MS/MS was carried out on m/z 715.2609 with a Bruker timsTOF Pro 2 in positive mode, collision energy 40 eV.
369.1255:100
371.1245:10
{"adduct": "[2M+Na]+", "formula": "C18H22N2O3S"}
